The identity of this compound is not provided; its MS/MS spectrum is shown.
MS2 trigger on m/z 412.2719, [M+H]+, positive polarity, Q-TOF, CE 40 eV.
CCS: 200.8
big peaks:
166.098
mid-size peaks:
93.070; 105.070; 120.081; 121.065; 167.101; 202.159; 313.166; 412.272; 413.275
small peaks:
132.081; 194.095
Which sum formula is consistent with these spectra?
C23H33N5O2
Structure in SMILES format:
CC1CCCN(Cc2ccccc2CNC(=O)Cn2nc3n(c2=O)CCCCC3)C1
